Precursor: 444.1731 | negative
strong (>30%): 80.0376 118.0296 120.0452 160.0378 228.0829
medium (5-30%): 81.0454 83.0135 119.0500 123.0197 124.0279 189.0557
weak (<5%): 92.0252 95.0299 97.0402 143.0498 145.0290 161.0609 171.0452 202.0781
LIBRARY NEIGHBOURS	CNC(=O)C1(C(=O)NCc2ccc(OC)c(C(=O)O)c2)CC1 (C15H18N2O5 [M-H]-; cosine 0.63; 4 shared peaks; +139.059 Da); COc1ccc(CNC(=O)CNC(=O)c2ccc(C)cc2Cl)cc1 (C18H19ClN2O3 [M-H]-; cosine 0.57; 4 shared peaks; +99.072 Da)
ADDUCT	[M-H]-
FORMULA	C26H24FN3O3
FRAGMENTS	228.0829 C14H11FNO-, 124.0279 C5H4N2O2-, 123.0197 C5H3N2O2-, 119.0500 C8H7O-, 95.0299 C6H4F-, 92.0252 C4H2N3-, 81.0454 C4H5N2-, 80.0376 C4H4N2-
SMILES	O=C(O)c1cnc(CN(Cc2ccc(F)cc2)Cc2ccc(OCc3ccccc3)cc2)[nH]1
INSTRUMENT	Orbitrap ID-X
COLLISION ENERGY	NCE 60%
